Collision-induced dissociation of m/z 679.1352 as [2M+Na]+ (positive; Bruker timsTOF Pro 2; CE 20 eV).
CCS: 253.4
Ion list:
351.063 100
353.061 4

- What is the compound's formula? C16H13ClN4O2
- Sum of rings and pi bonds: 12
